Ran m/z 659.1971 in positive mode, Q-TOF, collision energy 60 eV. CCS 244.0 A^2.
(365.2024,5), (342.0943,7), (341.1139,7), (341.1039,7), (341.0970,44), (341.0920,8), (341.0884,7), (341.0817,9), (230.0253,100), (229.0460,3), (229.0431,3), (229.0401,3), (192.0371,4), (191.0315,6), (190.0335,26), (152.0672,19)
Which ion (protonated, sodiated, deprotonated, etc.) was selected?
[2M+Na]+
Neutral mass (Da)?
318.1038
Anyone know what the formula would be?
C16H18N2O3S
Structure, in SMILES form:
O=C(CCc1nc2ccccc2s1)NC1(C(=O)O)CCCC1
